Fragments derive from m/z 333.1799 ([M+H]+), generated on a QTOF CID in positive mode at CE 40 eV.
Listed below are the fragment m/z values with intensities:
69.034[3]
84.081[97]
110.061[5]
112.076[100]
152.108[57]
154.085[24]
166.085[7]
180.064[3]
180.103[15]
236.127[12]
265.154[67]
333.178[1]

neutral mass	332.1712
precursor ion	C16H24F3N2O2+
fragments	265.154 C12H20F3N2O+; 180.103 C10H14NO2+; 154.085 C6H11F3N+; 112.076 C6H10NO+; 84.081 C5H10N+
diagnostic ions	84.081 = tetrahydropyridinium (piperidine type)
formula	C16H23F3N2O2
rdbe	5
groups	amide, piperidine, trifluoromethyl
smiles	O=C(C1CC1)N1CCCC(C(=O)N2CCCC(C(F)(F)F)C2)C1
name	1-(1-cyclopropanecarbonylpiperidine-3-carbonyl)-3-(trifluoromethyl)piperidine
